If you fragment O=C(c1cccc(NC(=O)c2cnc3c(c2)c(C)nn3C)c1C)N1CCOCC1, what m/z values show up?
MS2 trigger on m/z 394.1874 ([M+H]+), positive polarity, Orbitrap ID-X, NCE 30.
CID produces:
70.028: 2 [C3H4NO+]; 114.054: 5 [C5H8NO2+]; 160.039: 18 [C9H6NO2+]; 174.066: 21 [C9H8N3O+]; 307.119: 100 [C17H15N4O2+]; 326.117: 6
